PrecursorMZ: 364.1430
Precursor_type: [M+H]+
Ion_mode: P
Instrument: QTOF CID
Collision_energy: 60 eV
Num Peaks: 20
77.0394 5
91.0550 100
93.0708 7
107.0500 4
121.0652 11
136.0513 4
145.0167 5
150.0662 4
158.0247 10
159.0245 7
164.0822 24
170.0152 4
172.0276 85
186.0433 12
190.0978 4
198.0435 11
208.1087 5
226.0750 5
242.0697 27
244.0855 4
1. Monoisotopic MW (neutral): 363.1350
2. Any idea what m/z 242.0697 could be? C10H13ClN3O2+
3. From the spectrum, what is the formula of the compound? C18H22ClN3O3
4. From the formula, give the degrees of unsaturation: 9
5. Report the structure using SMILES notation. COc1ccccc1COC1CCN(c2cnn(C)c(=O)c2Cl)CC1
